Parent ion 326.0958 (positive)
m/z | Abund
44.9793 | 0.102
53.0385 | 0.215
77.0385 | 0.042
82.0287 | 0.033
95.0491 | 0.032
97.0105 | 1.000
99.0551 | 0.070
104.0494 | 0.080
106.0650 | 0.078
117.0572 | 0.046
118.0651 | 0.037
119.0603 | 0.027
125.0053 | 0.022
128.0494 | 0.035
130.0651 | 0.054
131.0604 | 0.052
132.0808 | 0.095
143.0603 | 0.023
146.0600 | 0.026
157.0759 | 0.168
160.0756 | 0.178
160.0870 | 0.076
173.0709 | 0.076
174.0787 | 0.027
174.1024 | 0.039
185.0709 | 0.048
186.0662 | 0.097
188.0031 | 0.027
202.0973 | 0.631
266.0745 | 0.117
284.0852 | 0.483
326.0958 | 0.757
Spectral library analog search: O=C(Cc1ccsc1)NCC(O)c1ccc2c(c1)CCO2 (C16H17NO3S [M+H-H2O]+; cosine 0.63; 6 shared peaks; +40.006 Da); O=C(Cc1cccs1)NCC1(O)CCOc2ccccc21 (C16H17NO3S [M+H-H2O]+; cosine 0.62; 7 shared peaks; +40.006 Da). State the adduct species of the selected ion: [M+H]+. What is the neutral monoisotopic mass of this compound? 325.0885. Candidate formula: C17H15N3O2S. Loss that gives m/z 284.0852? C2H2O. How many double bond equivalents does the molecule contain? 12. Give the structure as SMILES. O=C1CC(c2noc(Cc3cccs3)n2)CN1c1ccccc1. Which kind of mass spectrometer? Orbitrap ID-X, MSn scans merged into one pseudo-MS2. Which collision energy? NCE 20/30/40/60 merged.
